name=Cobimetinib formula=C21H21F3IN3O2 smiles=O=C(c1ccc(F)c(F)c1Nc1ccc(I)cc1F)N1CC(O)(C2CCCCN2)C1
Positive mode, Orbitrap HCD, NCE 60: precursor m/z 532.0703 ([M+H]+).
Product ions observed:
249.039; 100 / 84.080; 48 / 56.049; 7 / 221.045; 6 / 122.096; 5 /
110.096; 4 / 229.033; 3 / 157.133; 3
